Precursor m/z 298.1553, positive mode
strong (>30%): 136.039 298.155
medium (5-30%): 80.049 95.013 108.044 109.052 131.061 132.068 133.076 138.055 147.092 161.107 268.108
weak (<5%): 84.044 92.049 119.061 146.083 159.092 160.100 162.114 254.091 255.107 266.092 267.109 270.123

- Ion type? [M+H]+
- Formula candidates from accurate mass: C17H19N3O2 (+1.0 ppm), C10H16FN9O (+6.2 ppm), C11H24ClN3O4 (+8.4 ppm), C13H25ClFNO3 (-9.0 ppm), C15H18F3N3 (+9.2 ppm); 22 CHNOPSFCl formulas within 10 ppm
- what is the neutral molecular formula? C17H19N3O2
- Main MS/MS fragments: 268.108 C15H14N3O2+, 161.107 C10H13N2+, 147.092 C9H11N2+, 138.055 C7H8NO2+, 136.039 C7H6NO2+, 133.076 C8H9N2+, 131.061 C8H7N2+, 109.052 C6H7NO+
- Structural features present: amide; aniline nitrogen; benzene ring; pyridine
- Inferred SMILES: CCN1CCN(C(=O)c2ccc(=O)n(C)c2)c2ccccc21
- Instrument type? Bruker timsTOF Pro 2
- Which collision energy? 20/40/60 eV combined
- Collision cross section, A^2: 171.3
